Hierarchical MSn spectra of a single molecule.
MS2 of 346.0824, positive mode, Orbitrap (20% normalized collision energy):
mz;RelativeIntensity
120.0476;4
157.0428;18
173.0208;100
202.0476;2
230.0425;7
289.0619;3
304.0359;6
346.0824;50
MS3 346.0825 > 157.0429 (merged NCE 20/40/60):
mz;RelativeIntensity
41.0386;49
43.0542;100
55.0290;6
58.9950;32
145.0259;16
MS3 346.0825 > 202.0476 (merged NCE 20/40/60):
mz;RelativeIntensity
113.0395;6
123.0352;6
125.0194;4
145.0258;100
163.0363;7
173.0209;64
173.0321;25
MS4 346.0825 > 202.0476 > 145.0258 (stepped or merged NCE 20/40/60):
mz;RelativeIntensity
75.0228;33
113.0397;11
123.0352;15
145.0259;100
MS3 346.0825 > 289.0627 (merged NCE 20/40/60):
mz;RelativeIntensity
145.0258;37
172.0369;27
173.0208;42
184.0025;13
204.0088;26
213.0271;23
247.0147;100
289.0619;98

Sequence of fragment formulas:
C14H15F3N3O2S+ -(C8H6F3NO)-> C6H9N2OS+
C14H15F3N3O2S+ -(C5H8N2OS)-> C9H7F3NO+ -(C2H3NO)-> C7H4F3+
C14H15F3N3O2S+ -(C2H3NO)-> C12H12F3N2OS+
Question: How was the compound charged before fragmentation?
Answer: [M+H]+
Question: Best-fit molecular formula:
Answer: C14H14F3N3O2S
Question: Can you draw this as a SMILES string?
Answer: CCCSc1nnc(CNC(=O)c2cccc(C(F)(F)F)c2)o1
